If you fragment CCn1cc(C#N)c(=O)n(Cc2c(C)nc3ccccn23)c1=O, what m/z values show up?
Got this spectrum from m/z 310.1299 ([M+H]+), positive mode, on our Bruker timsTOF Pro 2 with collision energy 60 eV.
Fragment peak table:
	78.035 (6.0)
	131.061 (24.0)
	132.068 (19.1)
	133.076 (10.5)
	145.076 (86.1)
	146.084 (100.0)
	188.082 (35.7)
